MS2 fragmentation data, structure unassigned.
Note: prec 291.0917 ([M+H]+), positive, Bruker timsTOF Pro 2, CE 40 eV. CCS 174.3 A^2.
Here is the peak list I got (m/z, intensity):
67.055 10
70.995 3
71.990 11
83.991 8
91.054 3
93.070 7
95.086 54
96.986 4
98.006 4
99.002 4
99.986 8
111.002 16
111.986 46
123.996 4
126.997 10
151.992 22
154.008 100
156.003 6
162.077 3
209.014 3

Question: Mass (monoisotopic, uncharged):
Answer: 290.0837
Question: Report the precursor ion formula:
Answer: C13H15N4O2S+
Question: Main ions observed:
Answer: 154.008 C5H4N3OS+, 151.992 C5H2N3OS+, 95.086 C7H11+
Question: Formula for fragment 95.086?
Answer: C7H11+
Question: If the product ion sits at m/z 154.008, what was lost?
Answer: C8H11NO
Question: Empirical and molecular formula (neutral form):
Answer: C13H14N4O2S
Question: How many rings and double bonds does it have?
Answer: 9
Question: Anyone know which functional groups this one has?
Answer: amide; thiazole
Question: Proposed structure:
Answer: O=C(NCC12CCCC1C2)c1nnc(-c2cscn2)o1
Question: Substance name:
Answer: rac-N-{[(1R,5R)-bicyclo[3.1.0]hexan-1-yl]methyl}-5-(1,3-thiazol-4-yl)-1,3,4-oxadiazole-2-carboxamide
